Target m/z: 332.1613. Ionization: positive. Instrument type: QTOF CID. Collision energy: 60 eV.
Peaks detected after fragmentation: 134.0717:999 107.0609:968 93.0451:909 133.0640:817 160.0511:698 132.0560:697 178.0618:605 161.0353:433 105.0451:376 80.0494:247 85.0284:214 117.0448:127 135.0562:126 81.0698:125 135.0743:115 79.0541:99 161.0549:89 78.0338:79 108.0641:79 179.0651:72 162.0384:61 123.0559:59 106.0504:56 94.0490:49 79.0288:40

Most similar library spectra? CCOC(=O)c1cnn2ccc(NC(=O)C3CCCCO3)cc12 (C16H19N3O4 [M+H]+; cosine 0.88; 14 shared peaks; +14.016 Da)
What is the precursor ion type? [M+H]+
Candidate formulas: C14H22FN3O5 (-1.0 ppm), C17H21N3O4 (+2.5 ppm), C9H25N5O6S (+4.4 ppm); 44 CHNOPSFCl formulas within 10 ppm
From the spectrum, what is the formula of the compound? C17H21N3O4
MS2 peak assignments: 160.0511 C8H6N3O+; 134.0717 C7H8N3+; 132.0560 C7H6N3+
Which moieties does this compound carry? ester; amide; pyridine; pyrazole
Identify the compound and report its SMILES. CCOC(=O)c1cnn2ccc(NC(=O)CCC3CCCO3)cc12
